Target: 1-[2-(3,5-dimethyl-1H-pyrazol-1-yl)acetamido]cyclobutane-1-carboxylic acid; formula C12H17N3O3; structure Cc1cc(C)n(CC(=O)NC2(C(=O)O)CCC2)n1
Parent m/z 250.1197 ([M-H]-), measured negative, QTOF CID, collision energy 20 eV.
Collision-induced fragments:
<m_z>250.119 222.087 206.129 178.099 114.056 109.077 107.061 96.046</m_z>
<intensity>62 4 11 10 100 3 2 3</intensity>
